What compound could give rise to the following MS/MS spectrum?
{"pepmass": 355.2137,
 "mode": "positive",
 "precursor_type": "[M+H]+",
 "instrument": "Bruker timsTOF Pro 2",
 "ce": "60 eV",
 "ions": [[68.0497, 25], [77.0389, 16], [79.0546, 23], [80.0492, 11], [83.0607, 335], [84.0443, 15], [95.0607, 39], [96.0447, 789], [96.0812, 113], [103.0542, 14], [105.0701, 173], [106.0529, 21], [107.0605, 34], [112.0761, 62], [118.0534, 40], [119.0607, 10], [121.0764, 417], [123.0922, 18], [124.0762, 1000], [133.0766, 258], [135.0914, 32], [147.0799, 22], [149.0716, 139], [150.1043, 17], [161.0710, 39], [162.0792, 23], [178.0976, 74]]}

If [M+H]+ is correct, the neutral compound is 355.2137 - 1.0073 = 354.2064 Da.
There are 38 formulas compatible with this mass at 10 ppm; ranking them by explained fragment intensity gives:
C13H23FN10O +6.7 ppm, 100%
C17H27FN4O3 -0.8 ppm, 99%
C20H26N4O2 +2.4 ppm, 99%
C17H30N4O2S -7.1 ppm, 99%
Coverage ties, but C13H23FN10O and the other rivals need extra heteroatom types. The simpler C20H26N4O2 is right (+2.4 ppm; RDBE 10).
My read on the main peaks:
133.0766 C8H9N2+, loss of C12H18N2O2
124.0762 C7H10NO+, loss of C13H17N3O
121.0764 C7H9N2+, loss of C13H18N2O2
96.0447 C5H6NO+, loss of C15H21N3O
83.0607 C4H7N2+, loss of C16H20N2O2
Portions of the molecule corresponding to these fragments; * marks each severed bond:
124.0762 *CC1CC(=O)N(CC)C1*
83.0607 *c1nccn1C
What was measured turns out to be CCN1C(=O)CC(CNC(=O)Cc2ccc(C)cc2)C1c1nccn1C, i.e. C20H26N4O2.
